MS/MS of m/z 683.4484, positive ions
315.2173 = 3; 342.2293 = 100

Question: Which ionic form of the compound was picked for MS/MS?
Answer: [2M+H]+
Question: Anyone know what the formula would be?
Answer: C19H27N5O
Question: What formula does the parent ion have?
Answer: C38H55N10O2+
Question: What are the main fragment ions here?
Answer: 342.2293 C19H28N5O+
Question: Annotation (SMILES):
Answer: CCC(C)(C)C1CCC(NC(=O)c2ccnc(-n3cncn3)c2)CC1
Question: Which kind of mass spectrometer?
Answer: Bruker timsTOF Pro 2
Question: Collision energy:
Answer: 20/40/60 eV combined
Question: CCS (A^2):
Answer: 294.2
